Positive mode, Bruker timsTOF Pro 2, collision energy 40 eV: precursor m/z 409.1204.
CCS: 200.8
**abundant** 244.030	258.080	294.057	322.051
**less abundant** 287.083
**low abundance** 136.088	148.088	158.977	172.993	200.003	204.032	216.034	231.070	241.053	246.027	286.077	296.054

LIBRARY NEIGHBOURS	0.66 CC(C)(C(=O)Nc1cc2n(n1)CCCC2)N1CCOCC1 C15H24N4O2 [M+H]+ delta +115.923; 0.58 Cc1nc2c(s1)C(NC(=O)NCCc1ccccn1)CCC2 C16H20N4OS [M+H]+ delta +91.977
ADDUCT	[M+H]+
CANDIDATE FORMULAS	C19H22Cl2N4O2 (+2.8 ppm), C13H27Cl2FN4O3S (-8.3 ppm), C14H16F4N6O4 (-9.3 ppm); 216 CHNOPSFCl formulas within 10 ppm
FORMULA	C19H22Cl2N4O2
FRAGMENTS	322.051 C15H14Cl2N3O+, 294.057 C14H14Cl2N3+, 258.080 C14H13ClN3+, 244.030 C11H12Cl2NO+, 158.977 C7H5Cl2+
NEUTRAL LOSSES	C4H9NO (morpholine) to 322.051
GROUPS	amide, tertiary amine, benzene ring, morpholine, pyrazole, aryl chloride
SMILES	O=C(Nc1cc2n(n1)CCCC2)C(c1ccc(Cl)cc1Cl)N1CCOCC1
